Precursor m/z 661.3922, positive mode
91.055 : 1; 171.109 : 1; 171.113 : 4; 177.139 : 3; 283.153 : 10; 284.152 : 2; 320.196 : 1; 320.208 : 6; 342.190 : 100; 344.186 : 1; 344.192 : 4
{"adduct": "[2M+Na]+", "neutral_mass": "319.2008", "formula": "C16H25N5O2", "precursor_ion": "C32H50N10NaO4+", "smiles": "NC(=O)CC1(O)CCCN(Cc2nnc(C3CC3)n2C2CC2)C1", "instrument": "Bruker timsTOF Pro 2", "collision_energy": "stepped 20/40/60 eV", "ccs": "249.7"}
